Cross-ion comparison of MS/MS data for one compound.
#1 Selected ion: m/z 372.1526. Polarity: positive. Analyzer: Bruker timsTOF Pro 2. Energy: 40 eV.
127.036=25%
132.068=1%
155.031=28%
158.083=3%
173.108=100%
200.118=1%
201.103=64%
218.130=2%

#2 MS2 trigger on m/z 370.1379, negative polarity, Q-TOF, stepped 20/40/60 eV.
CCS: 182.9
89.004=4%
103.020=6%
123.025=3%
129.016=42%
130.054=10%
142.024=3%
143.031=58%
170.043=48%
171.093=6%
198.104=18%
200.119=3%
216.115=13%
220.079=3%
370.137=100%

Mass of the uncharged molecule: 371.1453 from 372.1526 as [M+H]+; 371.1452 from 370.1379 as [M-H]-.
Question: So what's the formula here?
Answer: C20H19F2N3O2
Question: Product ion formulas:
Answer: from the [M-H]- precursor, 216.115 C12H14N3O-, 198.104 C12H12N3-, 170.043 C8H6F2NO-, 143.031 C7H5F2O-, 129.016 C6H3F2O-
Question: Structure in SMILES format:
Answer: c1ccc2[nH]c(CC(C)(C)C(=O)NC3COc4cc(F)cc(F)c43)nc2c1
Question: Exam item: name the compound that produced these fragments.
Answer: 3-(1H-1,3-benzodiazol-2-yl)-N-(4,6-difluoro-2,3-dihydro-1-benzofuran-3-yl)-2,2-dimethylpropanamide
